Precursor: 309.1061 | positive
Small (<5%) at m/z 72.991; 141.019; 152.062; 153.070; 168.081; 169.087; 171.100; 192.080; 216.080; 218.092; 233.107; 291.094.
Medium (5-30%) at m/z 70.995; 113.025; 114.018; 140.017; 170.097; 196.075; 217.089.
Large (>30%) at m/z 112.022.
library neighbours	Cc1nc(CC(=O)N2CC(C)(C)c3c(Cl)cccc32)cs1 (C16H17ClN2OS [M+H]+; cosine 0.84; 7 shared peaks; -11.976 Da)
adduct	[M+H]+
candidate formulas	C18H16N2OS (+1.6 ppm), C10H20N4O3S2 (+3.7 ppm), C12H19Cl2FN4 (+5.7 ppm); 54 CHNOPSFCl formulas within 10 ppm
formula	C18H16N2OS
name	N-{[1,1'-biphenyl]-2-yl}-2-(2-methyl-1,3-thiazol-4-yl)acetamide
smiles	O=C(Cc1csc(C)n1)Nc1ccccc1-c1ccccc1
instrument	Bruker timsTOF Pro 2
collision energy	40 eV
ccs	169.5
